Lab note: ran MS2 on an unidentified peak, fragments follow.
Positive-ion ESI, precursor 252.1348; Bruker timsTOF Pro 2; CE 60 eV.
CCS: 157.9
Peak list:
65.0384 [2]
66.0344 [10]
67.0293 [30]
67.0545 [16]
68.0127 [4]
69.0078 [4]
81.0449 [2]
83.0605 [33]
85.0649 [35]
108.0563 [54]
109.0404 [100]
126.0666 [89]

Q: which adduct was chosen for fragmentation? [M+H]+. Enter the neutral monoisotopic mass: 251.1270. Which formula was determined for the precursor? C12H18N3O3+. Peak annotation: 126.0666 C5H8N3O+; 109.0404 C5H5N2O+; 108.0563 C5H6N3+; 85.0649 C5H9O+; 83.0605 C4H7N2+. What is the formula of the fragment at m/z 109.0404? C5H5N2O+. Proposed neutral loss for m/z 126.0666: C7H10O2. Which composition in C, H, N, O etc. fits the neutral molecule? C12H17N3O3. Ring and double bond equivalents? 6. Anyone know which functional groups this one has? amide, pyrimidine. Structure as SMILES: Cc1cc(NC(=O)CC2CCCCO2)nc(=O)[nH]1.
